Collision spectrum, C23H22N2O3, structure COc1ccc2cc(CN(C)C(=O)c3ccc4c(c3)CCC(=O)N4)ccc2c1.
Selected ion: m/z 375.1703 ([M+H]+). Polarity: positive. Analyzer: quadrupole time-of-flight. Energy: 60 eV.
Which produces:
115.0544	2	C9H7+
118.0651	2	C8H8N+
127.0544	2	C10H7+
128.0625	73	C10H8+
141.0702	7	C11H9+
146.0606	3	C9H8NO+
156.0576	20	C11H8O+
171.0813	100	C12H11O+
174.0553	7	C10H8NO2+
